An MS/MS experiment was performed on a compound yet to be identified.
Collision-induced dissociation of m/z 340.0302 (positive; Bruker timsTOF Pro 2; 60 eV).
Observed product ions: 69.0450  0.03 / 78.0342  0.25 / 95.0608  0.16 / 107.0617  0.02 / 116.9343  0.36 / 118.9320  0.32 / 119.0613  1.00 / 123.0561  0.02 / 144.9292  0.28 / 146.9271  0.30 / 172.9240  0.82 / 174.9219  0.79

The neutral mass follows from [M+H]+ as 340.0302 - 1.0073 = 339.0229 Da.
Allowing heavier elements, C13H14BrN3O3 fits at +3.2 ppm (RDBE 8).
Annotated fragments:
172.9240 C5H2BrO2+, loss of C8H13N3O
144.9292 C4H2BrO+, loss of C9H13N3O2
119.0613 C7H7N2+, loss of C6H8BrNO3
116.9343 C3H2Br+, loss of C10H13N3O3
95.0608 C5H7N2+, loss of C8H8BrNO3
78.0342 C5H4N+, loss of C8H11BrN2O3
69.0450 C3H5N2+, loss of C10H10BrNO3
Assigned: 2-[(4R)-1-(5-bromofuran-3-carbonyl)-4-methoxypyrrolidin-2-yl]-1H-imidazole / C13H14BrN3O3 / COC1CC(c2ncc[nH]2)N(C(=O)c2coc(Br)c2)C1
